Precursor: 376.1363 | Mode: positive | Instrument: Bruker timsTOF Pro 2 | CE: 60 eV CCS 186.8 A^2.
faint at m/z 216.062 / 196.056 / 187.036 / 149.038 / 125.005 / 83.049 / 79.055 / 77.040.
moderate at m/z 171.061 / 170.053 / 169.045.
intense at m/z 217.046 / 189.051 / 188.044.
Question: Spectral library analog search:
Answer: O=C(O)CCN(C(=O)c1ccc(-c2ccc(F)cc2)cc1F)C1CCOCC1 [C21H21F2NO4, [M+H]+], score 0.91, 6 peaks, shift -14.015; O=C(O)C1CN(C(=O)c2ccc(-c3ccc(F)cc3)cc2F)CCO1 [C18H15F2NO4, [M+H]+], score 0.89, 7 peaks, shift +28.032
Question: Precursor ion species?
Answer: [M+H]+
Question: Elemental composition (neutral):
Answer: C20H19F2NO4
Question: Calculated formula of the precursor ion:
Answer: C20H20F2NO4+
Question: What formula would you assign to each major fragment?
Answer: 217.046 C13H7F2O+; 189.051 C12H7F2+; 188.044 C12H6F2+; 170.053 C12H7F+
Question: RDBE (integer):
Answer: 11
Question: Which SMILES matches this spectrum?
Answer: O=C(O)CC1(NC(=O)c2ccc(-c3ccc(F)cc3)cc2F)CCOCC1
Question: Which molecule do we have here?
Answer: 2-(4-{3,4'-difluoro-[1,1'-biphenyl]-4-amido}oxan-4-yl)acetic acid
